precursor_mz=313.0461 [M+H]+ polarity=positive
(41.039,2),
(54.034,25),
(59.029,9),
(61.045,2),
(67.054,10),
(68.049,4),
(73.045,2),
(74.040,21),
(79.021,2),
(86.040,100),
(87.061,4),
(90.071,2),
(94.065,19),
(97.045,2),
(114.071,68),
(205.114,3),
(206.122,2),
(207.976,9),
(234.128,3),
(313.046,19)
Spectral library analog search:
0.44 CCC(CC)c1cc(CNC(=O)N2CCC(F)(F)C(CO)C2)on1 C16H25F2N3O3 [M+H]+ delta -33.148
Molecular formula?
C12H14BrFN4
Top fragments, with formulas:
74.040 C3H5FN+; 68.049 C4H6N+; 59.029 C3H4F+; 54.034 C3H4N+
Moieties:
secondary amine; benzene ring; aryl bromide
What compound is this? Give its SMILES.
FCCCNCc1cn(-c2ccccc2Br)nn1
Instrument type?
Orbitrap ID-X
Which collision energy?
NCE 20
